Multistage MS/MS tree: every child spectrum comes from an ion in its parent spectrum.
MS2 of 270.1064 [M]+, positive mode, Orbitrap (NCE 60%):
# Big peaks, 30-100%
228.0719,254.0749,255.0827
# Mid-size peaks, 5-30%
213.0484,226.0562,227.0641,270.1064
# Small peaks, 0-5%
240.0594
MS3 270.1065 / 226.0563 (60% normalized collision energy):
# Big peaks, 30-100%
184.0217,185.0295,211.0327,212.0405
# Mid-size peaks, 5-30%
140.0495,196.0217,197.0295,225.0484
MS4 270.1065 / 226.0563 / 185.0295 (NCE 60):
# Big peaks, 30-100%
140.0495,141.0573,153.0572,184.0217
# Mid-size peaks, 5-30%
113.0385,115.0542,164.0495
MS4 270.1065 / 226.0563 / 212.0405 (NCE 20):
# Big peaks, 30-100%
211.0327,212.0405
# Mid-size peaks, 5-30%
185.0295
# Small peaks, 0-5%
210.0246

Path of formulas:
C15H16N3S+, minus C2H6N gives C13H10N2S+, minus C2H3N gives C11H7NS+
C15H16N3S+, minus C2H6N gives C13H10N2S+, minus CH2 gives C12H8N2S+
Formula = C15H16N3S+
Smiles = CNc1ccc2nc3ccc(=[N+](C)C)cc-3sc2c1
